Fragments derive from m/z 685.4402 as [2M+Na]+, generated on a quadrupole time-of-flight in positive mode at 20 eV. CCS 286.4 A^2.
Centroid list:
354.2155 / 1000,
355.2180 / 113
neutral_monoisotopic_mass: 331.2260
So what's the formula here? C19H29N3O2
Double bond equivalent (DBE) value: 7
